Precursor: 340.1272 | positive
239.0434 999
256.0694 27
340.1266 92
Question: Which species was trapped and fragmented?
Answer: [M+H]+
Question: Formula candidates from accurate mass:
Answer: C8H18ClF4N7O (+0.5 ppm), C16H16F3N3O2 (+1.4 ppm), C16H19F2N3OS (-5.2 ppm), C8H21ClF3N7S (-6.1 ppm); 65 CHNOPSFCl formulas within 10 ppm
Question: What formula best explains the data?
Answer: C16H16F3N3O2
Question: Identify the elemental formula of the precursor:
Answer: C16H17F3N3O2+
Question: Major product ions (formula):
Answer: 239.0434 C11H6F3N2O+
Question: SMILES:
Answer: O=C(NC1CCOCC1)c1ccc(-n2ccc(C(F)(F)F)n2)cc1
Question: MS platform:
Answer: Bruker timsTOF Pro 2
Question: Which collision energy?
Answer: 20 eV
Question: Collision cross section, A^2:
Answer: 258.8
